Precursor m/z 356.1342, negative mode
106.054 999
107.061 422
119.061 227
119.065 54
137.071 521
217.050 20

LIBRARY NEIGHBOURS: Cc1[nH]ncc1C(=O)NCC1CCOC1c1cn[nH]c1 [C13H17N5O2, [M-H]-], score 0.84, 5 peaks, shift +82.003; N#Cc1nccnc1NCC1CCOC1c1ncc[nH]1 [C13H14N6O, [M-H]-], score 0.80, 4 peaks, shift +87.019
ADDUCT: [M-H]-
CANDIDATE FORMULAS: C15H18F3N5O2 (+0.6 ppm), C14H25F2NO5S (-1.9 ppm), C10H21F6N5S (-2.0 ppm), C12H28ClN5OS2 (-2.5 ppm); 64 CHNOPSFCl formulas within 10 ppm
FORMULA: C15H18F3N5O2
FRAGMENTS: 137.071 C7H9N2O-; 119.061 C7H7N2-; 107.061 C6H7N2-
SMILES: Cc1nn(CC(F)(F)F)cc1C(=O)NCC1CCOC1c1cn[nH]c1
INSTRUMENT: Bruker timsTOF Pro 2
COLLISION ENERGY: 60 eV
CCS: 177.6
